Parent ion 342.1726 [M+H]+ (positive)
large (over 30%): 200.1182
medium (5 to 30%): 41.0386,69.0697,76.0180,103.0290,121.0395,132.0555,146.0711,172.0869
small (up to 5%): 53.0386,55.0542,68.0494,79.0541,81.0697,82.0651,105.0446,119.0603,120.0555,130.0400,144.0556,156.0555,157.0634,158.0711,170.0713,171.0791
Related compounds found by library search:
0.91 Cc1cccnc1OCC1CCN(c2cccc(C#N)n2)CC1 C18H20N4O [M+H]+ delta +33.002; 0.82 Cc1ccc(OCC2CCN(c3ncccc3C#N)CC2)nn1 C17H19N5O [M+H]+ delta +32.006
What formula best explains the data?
C18H20FN5O
Identify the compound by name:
2-(4-{[(5-fluoro-2,6-dimethylpyrimidin-4-yl)oxy]methyl}piperidin-1-yl)pyridine-4-carbonitrile
Structure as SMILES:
Cc1nc(C)c(F)c(OCC2CCN(c3cc(C#N)ccn3)CC2)n1
MS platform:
Orbitrap ID-X, MSn scans merged into one pseudo-MS2
Collision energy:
NCE 15/20/40/60 merged
